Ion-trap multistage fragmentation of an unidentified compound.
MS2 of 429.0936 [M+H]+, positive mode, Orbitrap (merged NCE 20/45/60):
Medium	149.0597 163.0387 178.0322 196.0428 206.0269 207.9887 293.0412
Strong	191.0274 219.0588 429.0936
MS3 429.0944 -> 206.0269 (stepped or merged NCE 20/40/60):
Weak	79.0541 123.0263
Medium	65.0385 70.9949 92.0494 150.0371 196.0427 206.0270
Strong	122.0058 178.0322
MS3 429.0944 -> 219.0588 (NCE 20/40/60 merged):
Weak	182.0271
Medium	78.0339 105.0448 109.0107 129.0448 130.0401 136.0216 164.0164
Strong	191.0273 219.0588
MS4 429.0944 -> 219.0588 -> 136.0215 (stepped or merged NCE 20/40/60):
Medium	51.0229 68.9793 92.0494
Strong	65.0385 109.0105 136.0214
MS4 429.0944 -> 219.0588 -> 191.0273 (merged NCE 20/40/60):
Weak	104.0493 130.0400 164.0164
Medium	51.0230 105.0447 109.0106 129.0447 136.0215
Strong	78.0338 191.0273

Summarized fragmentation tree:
C21H21N2O4S2+ -(C10H10O3S)-> C11H11N2OS+ -(C2H4)-> C9H7N2OS+
{"formula": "C21H20N2O4S2", "smiles": "CCn1c(SCC(=O)c2ccc3c(c2)OCCO3)nc2sc3c(c2c1=O)CCC3"}
